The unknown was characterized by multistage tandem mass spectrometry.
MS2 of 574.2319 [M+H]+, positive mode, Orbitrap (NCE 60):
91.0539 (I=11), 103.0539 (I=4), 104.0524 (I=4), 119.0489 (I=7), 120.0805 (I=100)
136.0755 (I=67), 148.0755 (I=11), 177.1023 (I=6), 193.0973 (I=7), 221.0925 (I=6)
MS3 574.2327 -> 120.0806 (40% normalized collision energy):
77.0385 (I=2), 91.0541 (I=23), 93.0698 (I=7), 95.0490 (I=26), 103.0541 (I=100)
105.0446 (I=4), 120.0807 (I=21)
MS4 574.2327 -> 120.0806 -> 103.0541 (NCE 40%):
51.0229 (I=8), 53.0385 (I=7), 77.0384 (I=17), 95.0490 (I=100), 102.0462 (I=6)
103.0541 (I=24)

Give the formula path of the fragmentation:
C27H36N5O7S+ -(C19H26N4O7S)-> C8H10N+ -(H3N)-> C8H7+
formula	C27H35N5O7S
class	Amino acids, peptides, and analogues
smiles	CSCCC(NC(=O)C(Cc1ccccc1)NC(=O)CNC(=O)CNC(=O)C(N)Cc1ccc(O)cc1)C(=O)O
name	MET-enkephalin
reported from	Mytilus edulis
